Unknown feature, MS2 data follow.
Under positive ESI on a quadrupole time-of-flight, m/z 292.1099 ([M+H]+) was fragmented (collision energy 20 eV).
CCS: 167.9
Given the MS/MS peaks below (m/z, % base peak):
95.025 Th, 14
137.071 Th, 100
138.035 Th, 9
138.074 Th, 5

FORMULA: C14H14FN3O3
SMILES: c1(F)ccc(C(=O)O)cc1NC(=O)c1ccn(C(C)C)n1
